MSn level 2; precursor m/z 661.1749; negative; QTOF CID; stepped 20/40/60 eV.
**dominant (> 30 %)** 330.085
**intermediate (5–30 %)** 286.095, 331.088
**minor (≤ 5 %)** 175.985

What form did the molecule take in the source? [2M-H]-
Uncharged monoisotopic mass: 331.0912
What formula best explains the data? C14H21NO4S2
Hydrogen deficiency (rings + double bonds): 5
Please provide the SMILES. O=S(=O)(c1cc(C)cs1)N1CCCCC1CCCC(=O)O
